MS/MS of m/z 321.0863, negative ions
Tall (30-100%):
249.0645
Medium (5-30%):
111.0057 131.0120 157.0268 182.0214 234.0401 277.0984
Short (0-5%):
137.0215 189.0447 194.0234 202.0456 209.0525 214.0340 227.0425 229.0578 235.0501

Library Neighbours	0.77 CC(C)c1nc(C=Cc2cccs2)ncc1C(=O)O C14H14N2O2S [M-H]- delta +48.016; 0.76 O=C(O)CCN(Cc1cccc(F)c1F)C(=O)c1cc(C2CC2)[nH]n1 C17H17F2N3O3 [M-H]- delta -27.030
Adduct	[M-H]-
Formula	C16H13F3N2O2
Smiles	CC(C)c1nc(C=Cc2cc(F)c(F)c(F)c2)ncc1C(=O)O
Instrument	Bruker timsTOF Pro 2
Collision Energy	40 eV
Ccs	180.1
